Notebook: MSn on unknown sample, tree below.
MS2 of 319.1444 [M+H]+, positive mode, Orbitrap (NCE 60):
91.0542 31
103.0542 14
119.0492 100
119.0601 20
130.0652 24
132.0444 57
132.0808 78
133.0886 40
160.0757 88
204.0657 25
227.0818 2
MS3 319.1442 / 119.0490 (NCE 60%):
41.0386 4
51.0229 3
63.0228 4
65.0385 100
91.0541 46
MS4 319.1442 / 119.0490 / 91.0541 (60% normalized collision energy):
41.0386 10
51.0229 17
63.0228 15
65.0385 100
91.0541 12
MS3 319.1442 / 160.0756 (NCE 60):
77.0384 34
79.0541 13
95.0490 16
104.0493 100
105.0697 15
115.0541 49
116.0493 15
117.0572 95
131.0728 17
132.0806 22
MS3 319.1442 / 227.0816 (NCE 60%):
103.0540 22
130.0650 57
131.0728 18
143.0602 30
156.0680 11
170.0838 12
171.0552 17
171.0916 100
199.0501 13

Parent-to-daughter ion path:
C20H19N2O2+, minus C10H9NO gives C10H10NO+
C20H19N2O2+, minus C7H8 gives C13H11N2O2+
- Formula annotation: C20H18N2O2
- Translate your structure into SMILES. Cc1ccc(-c2cc(C(=O)N3CCCc4ccccc43)no2)cc1
